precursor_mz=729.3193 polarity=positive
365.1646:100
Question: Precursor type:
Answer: [2M+H]+
Question: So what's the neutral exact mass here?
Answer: 364.1569
Question: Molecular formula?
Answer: C17H24N4O3S
Question: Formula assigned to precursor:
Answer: C34H49N8O6S2+
Question: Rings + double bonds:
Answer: 8
Question: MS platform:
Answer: Bruker timsTOF Pro 2
Question: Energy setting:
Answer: 20 eV
Question: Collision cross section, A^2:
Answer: 267.2
